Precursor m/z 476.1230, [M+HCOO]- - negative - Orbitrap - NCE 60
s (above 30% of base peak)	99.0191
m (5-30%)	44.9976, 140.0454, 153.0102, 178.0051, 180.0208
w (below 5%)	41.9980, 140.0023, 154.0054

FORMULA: C21H22ClN3O5
SMILES: O=C(CNC(=O)OCc1ccccc1)NCCN1Cc2cc(Cl)ccc2OCC1=O
